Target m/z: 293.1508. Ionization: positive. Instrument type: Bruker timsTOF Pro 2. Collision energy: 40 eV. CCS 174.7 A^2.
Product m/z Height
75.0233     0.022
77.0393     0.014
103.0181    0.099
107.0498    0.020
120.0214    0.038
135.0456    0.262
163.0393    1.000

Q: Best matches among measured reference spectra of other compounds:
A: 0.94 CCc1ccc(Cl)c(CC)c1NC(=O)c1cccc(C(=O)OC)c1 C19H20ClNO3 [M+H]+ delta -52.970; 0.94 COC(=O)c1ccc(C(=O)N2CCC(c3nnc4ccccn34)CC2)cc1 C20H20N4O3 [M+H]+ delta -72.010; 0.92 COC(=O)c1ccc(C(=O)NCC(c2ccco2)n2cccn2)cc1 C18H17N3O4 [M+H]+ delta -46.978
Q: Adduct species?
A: [M+H]+
Q: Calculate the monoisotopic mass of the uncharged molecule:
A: 292.1423
Q: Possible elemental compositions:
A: C18H19F3 (-1.2 ppm), C13H25FN2S2 (-2.7 ppm), C15H20N2O4 (+4.2 ppm); 24 CHNOPSFCl formulas within 10 ppm
Q: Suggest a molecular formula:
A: C15H20N2O4
Q: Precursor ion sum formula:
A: C15H21N2O4+
Q: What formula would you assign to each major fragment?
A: 163.0393 C9H7O3+, 135.0456 C8H7O2+, 120.0214 C7H4O2+, 103.0181 C7H3O+
Q: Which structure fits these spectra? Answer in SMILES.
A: CCCNC(=O)C(C)NC(=O)c1ccc(C(=O)OC)cc1
